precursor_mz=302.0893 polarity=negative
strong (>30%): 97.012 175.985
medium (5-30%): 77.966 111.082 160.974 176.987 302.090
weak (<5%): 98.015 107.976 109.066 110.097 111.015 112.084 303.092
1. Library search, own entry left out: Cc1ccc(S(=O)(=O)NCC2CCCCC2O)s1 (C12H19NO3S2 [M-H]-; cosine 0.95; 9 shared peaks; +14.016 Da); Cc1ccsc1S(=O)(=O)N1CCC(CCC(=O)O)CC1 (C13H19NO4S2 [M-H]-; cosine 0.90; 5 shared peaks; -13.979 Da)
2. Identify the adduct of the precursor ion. [M-H]-
3. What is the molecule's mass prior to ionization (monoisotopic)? 303.0963
4. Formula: C13H21NO3S2
5. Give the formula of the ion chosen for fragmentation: C13H20NO3S2-
6. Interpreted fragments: 175.985 C5H6NO2S2-; 160.974 C5H5O2S2-; 111.082 C7H11O-; 97.012 C5H5S-; 77.966 NO2S-
7. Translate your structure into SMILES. Cc1ccc(S(=O)(=O)NCC2(CO)CCCCC2)s1
8. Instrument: Bruker timsTOF Pro 2
9. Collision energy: 40 eV
10. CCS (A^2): 171.8
